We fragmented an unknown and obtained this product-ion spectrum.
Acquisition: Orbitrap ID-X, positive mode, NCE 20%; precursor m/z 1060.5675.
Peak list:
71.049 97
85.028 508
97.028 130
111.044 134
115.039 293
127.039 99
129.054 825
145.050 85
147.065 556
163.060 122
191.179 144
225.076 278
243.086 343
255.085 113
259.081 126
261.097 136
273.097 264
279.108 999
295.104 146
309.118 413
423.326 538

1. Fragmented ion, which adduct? [M+NH4]+
2. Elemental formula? C52H82O21
3. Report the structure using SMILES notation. C=C1CCC2(C(=O)OC3OC(CO)C(O)C(O)C3O)CCC3(C)C(=CCC4C5(C)CCC(OC6OC(CO)C(OC7OC(C)C(O)C(O)C7O)C(OC7OCC(O)C(O)C7O)C6O)C(C)(C)C5CCC43C)C2C1
